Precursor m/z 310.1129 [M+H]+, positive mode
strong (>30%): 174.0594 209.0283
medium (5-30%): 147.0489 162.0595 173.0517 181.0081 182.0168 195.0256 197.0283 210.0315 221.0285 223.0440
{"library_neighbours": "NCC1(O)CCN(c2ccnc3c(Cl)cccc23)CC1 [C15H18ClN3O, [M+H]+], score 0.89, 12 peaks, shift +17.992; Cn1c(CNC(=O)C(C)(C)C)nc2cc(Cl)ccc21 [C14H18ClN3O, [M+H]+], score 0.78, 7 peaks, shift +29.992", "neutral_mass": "309.1044", "formula": "C15H17ClFN3O", "fragments": "209.0283 C10H7ClFN2+, 197.0283 C9H7ClFN2+, 174.0594 C10H7FN2+, 173.0517 C10H6FN2+, 147.0489 C9H6FN+", "smiles": "NCC1(O)CCN(c2ccnc3cc(F)c(Cl)cc23)CC1", "instrument": "Bruker timsTOF Pro 2", "collision_energy": "60 eV"}
